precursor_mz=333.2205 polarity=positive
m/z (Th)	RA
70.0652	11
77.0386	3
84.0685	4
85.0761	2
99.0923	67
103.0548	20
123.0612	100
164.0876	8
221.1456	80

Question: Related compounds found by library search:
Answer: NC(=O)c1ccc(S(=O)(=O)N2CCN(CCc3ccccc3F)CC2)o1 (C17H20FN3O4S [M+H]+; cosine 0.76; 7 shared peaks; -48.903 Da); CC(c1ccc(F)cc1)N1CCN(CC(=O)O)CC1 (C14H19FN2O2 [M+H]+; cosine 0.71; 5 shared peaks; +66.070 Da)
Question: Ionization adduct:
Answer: [M+H]+
Question: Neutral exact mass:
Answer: 332.2125
Question: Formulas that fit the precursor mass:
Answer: C19H28F4 (+1.5 ppm), C16H29F5O (-1.9 ppm), C17H25FN6 (+2.3 ppm), C16H29FN2O4 (+6.3 ppm); 16 CHNOPSFCl formulas within 10 ppm
Question: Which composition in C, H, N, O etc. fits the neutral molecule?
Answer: C17H25FN6
Question: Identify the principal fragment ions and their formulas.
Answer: 221.1456 C13H18FN2+; 164.0876 C10H11FN+; 123.0612 C8H8F+; 103.0548 C8H7+; 99.0923 C5H11N2+; 84.0685 C4H8N2+; 70.0652 C4H8N+
Question: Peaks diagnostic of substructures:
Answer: 77.0386 = phenyl
Question: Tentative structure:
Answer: N1(Cc2nnnn2C(C)C)CCN(C(C)c2cccc(F)c2)CC1
Question: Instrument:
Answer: Bruker timsTOF Pro 2
Question: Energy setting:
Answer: 40 eV
Question: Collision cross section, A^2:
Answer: 177.8
